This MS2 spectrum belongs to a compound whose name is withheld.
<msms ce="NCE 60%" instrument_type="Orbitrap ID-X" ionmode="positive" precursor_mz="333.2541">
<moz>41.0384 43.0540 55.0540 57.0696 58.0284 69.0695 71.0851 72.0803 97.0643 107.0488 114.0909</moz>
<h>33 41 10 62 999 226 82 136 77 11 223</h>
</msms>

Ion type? [M+H]+
Neutral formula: C20H32N2O2
Substructures: amide, secondary amine, benzene ring
Structure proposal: CC(C)(C)NC(=O)COc1ccc(CNC2CCCCCC2)cc1
